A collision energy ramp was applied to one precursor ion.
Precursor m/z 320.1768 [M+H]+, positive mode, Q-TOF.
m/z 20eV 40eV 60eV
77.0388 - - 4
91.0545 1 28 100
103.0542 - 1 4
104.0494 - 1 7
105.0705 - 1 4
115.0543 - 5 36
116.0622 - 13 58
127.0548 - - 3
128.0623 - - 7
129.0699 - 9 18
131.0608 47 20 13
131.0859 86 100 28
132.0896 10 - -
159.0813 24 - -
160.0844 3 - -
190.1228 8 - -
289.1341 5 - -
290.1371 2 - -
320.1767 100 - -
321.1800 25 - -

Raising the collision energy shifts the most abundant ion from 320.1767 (C20H22N3O+) to 91.0545 (C7H7+).
1. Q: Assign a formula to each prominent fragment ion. 159.0813 C11H11O+; 131.0859 C10H11+; 131.0608 C8H7N2+; 129.0699 C10H9+; 116.0622 C9H8+; 115.0543 C9H7+; 91.0545 C7H7+
2. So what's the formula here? C20H21N3O
3. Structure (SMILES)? Cc1cccc(C2(C(=O)N(C)Cc3nc4ccccc4[nH]3)CC2)c1
